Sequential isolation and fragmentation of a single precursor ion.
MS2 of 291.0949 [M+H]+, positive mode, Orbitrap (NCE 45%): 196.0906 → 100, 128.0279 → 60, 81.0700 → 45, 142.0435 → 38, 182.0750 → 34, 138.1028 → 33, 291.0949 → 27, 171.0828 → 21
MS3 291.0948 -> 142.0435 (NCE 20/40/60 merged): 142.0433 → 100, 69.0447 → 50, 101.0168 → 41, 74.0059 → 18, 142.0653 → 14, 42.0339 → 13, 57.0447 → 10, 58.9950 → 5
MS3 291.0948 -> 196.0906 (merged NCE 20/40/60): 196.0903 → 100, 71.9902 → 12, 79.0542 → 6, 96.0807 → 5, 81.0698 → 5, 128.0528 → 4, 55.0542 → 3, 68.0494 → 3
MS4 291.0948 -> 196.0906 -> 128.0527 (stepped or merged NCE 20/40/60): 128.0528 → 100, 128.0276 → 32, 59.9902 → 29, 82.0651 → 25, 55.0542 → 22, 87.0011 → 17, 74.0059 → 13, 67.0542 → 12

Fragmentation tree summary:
C10H19N4O2S2+ -(C5H11NO2S)-> C5H8N3S+
C10H19N4O2S2+ -(CH5NO2S)-> C9H14N3S+ -(C3H4N2)-> C6H10NS+
Anyone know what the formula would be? C10H18N4O2S2. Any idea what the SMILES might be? Cc1nsc(N2CCCCC2CNS(C)(=O)=O)n1.
